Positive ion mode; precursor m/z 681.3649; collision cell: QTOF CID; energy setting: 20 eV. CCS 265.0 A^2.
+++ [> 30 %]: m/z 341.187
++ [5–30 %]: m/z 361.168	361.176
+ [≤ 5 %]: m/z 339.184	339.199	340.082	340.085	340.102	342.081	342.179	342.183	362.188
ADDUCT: [2M+H]+
FORMULA: C20H24N2O3
